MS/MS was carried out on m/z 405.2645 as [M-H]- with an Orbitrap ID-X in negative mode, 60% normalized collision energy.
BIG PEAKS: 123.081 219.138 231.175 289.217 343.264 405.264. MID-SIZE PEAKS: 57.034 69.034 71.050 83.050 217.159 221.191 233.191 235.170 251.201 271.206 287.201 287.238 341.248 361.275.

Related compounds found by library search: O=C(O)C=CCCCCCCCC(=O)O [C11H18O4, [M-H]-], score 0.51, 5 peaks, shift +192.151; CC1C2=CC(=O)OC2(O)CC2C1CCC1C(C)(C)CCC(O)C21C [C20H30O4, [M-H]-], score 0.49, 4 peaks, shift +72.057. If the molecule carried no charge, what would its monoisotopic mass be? 406.2719. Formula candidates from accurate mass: C22H40F2O2S (+0.2 ppm), C24H38O5 (-0.4 ppm), C17H38N6O3S (-2.1 ppm), C15H32F2N10O (-2.7 ppm); 15 CHNOPSFCl formulas within 5 ppm. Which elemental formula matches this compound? C24H38O5. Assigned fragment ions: 343.264 C23H35O2-, 289.217 C19H29O2-, 123.081 C8H11O-. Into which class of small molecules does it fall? Steroids and steroid derivatives. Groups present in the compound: carboxylic acid, ketone, alcohol, steroid-type tetracycle. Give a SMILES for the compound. CC(CCC(=O)O)C1CCC2C3C(=O)CC4CC(O)CCC4(C)C3CC(O)C12C. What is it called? 3alpha,12alpha-Dihydroxy-7-ketocholanic acid.
